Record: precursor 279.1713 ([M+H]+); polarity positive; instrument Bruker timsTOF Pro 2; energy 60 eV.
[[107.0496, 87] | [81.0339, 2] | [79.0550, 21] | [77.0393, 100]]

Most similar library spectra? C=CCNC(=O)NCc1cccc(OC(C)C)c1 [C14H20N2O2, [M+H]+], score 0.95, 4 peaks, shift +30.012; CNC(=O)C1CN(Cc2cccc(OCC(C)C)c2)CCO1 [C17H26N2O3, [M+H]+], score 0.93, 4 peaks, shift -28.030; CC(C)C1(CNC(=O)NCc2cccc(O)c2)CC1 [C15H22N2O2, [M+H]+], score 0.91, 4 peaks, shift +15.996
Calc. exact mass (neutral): 278.1630
Provide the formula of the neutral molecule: C15H22N2O3
Can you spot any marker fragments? 77.0393 = phenyl
Putative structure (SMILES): Oc1cccc(CN2CCN(C(=O)COCC)CC2)c1
